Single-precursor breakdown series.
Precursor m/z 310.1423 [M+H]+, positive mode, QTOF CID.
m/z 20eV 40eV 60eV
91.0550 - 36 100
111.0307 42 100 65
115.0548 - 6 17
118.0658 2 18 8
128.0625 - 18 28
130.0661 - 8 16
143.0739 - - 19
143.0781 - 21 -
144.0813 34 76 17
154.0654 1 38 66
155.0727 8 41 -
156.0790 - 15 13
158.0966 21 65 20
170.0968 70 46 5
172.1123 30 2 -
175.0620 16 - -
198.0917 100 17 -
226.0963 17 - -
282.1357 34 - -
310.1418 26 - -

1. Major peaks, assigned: 226.0963 C13H12N3O+, 111.0307 C3H3N4O+, 91.0550 C7H7+
2. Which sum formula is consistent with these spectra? C15H15N7O
3. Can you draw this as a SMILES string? Cc1ccc(-n2nnc(C(=O)Nc3nnc[nH]3)c2C2CC2)cc1
4. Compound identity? 5-cyclopropyl-1-(4-methylphenyl)-N-(4H-1,2,4-triazol-3-yl)-1H-1,2,3-triazole-4-carboxamide
